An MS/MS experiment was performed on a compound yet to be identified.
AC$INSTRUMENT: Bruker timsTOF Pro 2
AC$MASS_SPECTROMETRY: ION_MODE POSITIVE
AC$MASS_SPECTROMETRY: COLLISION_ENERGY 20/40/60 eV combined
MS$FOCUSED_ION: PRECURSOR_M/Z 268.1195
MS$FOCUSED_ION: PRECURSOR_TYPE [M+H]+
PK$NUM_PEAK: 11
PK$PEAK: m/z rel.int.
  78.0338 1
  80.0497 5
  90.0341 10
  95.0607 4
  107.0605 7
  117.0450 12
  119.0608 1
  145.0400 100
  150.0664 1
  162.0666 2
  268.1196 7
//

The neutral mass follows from [M+H]+ as 268.1195 - 1.0073 = 267.1122 Da.
Formula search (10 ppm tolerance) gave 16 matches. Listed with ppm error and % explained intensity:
C6H15ClFN9 -0.3 ppm, 87%
C14H13N5O +0.8 ppm, 100%
C11H14FN5O2 -3.5 ppm, 100%
C12H18N3O2P -5.4 ppm, 100%
C9H13F4N5 +5.7 ppm, 84%
Equal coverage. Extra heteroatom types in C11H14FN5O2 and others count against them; C14H13N5O stands (+0.8 ppm, RDBE 11).
Formulas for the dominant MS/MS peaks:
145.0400 C8H5N2O+, loss of C6H9N3
117.0450 C7H5N2+, loss of C7H9N3O
107.0605 C6H7N2+, loss of C8H7N3O
95.0607 C5H7N2+, loss of C9H7N3O
90.0341 C6H4N+, loss of C8H10N4O
80.0497 C5H6N+, loss of C9H8N4O
Taken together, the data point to C1c2[nH]cnc2CCN1C(=O)c1cnn2ccccc12 (C14H13N5O).
